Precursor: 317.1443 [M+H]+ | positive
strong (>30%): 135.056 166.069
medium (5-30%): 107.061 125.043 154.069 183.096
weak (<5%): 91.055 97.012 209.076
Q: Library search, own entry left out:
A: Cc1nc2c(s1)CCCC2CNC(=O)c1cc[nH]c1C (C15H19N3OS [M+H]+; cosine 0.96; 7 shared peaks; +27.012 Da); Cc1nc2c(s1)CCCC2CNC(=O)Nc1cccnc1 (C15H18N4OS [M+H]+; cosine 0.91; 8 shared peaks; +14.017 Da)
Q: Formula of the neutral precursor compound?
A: C16H20N4OS
Q: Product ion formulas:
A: 183.096 C9H15N2S+; 166.069 C9H12NS+; 154.069 C8H12NS+; 135.056 C7H7N2O+; 125.043 C7H9S+
Q: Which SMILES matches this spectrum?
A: Cc1nc2c(s1)CCCC2CNC(=O)Nc1cnccc1C
Q: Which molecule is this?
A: 3-[(2-methyl-4,5,6,7-tetrahydro-1,3-benzothiazol-4-yl)methyl]-1-(4-methylpyridin-3-yl)urea
Q: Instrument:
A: Bruker timsTOF Pro 2
Q: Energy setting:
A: 40 eV
Q: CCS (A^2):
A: 246.2
